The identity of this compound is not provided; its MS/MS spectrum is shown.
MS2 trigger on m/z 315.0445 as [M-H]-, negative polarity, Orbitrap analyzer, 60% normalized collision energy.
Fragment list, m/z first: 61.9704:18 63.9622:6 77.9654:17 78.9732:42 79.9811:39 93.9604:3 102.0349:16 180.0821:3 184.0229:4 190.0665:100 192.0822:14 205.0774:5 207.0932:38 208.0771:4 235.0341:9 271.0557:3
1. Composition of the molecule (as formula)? C15H12N2O4S
2. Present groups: carboxylic acid; aniline nitrogen; sulfonamide; benzene ring
3. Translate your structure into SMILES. CN(C1=NS(=O)(=O)c2ccccc21)c1ccccc1C(=O)O
